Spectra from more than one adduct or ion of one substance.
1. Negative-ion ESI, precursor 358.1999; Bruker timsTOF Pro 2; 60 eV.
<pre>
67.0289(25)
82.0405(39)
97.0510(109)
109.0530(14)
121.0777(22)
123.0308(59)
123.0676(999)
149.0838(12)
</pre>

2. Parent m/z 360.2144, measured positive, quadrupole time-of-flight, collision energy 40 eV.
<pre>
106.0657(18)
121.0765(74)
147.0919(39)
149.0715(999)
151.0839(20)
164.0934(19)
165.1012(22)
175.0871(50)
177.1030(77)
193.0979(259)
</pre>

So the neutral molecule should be 359.2072 from 358.1999 as [M-H]-, 359.2071 from 360.2144 as [M+H]+.
1. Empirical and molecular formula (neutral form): C17H25N7O2
2. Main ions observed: from the [M-H]- precursor, 123.0676 C5H7N4-; 97.0510 C3H5N4-; 82.0405 C3H4N3-
3. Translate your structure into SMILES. Cc1n[nH]c(N2CCN(C(=O)c3c4c(nn3C)C(C)OC(C)C4)CC2)n1
